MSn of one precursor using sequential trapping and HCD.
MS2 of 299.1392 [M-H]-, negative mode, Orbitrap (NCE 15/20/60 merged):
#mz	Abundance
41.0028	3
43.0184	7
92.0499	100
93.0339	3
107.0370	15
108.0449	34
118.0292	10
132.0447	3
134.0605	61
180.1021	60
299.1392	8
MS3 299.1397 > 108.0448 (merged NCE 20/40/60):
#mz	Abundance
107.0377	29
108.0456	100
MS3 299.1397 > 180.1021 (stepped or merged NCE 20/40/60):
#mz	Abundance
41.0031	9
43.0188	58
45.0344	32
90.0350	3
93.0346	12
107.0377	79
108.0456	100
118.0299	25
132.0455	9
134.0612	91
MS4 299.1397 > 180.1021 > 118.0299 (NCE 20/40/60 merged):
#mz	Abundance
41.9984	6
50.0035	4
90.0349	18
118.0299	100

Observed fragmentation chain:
C17H19N2O3- -(C11H13NO2)-> C6H6NO-
C17H19N2O3- -(C7H5NO)-> C10H14NO2- -(C3H10O)-> C7H4NO-
Empirical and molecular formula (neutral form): C17H20N2O3
Give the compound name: N-[2-(2-ethoxyethoxy)phenyl]-N'-phenylurea
Tentative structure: CCOCCOc1ccccc1NC(=O)Nc1ccccc1
